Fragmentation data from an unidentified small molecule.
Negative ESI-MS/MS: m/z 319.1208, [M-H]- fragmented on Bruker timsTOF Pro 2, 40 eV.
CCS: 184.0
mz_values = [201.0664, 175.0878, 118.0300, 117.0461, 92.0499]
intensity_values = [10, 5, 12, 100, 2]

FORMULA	C18H16N4O2
SMILES	O=C(NC1CC1)c1cccc(NC(=O)c2n[nH]c3ccccc23)c1
